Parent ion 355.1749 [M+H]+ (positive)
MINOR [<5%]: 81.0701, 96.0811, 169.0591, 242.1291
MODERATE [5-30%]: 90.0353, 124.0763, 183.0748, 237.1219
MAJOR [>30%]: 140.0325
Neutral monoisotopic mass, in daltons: 354.1667
Formulas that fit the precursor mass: C18H26O7 (-0.6 ppm), C17H21F3N4O (+2.5 ppm), C16H29ClF2N2S (-9.0 ppm); 51 CHNOPSFCl formulas within 10 ppm
Identify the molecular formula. C17H21F3N4O
Predicted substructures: urea, benzene ring, piperidine, imidazole, trifluoromethyl
Translate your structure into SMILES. CN(CC(F)(F)F)C(=O)N1CCCC(Cn2cnc3ccccc32)C1
Instrument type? Bruker timsTOF Pro 2
Energy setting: 40 eV
Collision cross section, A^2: 178.8
